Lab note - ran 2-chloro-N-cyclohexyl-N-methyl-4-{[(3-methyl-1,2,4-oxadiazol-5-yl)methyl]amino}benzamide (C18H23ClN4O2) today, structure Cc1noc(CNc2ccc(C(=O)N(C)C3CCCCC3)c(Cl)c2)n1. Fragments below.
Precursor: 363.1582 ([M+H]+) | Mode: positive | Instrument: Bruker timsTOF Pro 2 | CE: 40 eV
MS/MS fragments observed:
```
140.026 (8)
166.006 (19)
179.038 (5)
197.048 (100)
250.038 (9)
279.127 (5)
```
Ion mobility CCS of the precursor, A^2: 188.6
